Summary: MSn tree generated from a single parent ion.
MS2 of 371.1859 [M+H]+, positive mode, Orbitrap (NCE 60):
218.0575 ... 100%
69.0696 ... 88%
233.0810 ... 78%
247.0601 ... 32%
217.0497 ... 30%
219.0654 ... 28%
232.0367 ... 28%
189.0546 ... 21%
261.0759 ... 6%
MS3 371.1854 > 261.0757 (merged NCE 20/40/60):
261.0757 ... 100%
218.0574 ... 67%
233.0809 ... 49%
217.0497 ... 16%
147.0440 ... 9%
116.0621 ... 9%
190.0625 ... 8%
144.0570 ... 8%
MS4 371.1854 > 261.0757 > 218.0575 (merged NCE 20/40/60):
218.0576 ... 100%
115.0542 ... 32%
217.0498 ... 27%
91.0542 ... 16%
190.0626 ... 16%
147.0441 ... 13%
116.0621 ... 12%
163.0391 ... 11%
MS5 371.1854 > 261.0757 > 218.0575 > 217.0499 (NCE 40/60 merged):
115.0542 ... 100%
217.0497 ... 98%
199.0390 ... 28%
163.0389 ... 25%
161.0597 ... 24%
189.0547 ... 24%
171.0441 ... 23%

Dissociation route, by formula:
C22H27O5+ -(C8H14)-> C14H13O5+ -(C2H3O)-> C12H10O4+ -(H)-> C12H9O4+
MolecularFormula:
C22H26O5
Class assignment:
Naphthofurans
Give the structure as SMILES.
COC1=C(C)C(=O)c2c(cc(O)c3c2OC(C)C3(C)CCC=C(C)C)C1=O
Identity:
Furaquinocin C
